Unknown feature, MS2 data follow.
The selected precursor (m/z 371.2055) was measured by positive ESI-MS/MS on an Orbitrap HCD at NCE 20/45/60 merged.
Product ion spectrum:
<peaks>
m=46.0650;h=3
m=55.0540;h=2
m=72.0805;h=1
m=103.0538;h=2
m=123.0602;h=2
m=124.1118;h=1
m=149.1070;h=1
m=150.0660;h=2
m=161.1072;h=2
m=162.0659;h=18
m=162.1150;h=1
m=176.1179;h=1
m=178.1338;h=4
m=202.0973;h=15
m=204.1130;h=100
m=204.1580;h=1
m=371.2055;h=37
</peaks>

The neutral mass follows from [M+H]+ as 371.2055 - 1.0073 = 370.1982 Da.
Of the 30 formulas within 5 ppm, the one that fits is C18H25F3N4O (+0.5 ppm, RDBE 7).
Sub-formulas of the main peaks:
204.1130 C11H14N3O+, loss of C7H12F3N
202.0973 C11H12N3O+, loss of C7H14F3N
178.1338 C10H16N3+, loss of C8H10F3NO
162.0659 C8H8N3O+, loss of C10H18F3N
Which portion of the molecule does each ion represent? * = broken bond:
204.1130 *C(=O)NCc1ccnc(N2CCCC2)c1
202.0973 *C(=O)NCc1ccnc(N2CCCC2)c1
178.1338 *NCc1ccnc(N2CCCC2)c1
Assigned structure O=C(NCc1ccnc(N2CCCC2)c1)NC1CCC(C(F)(F)F)CC1; molecular formula C18H25F3N4O.
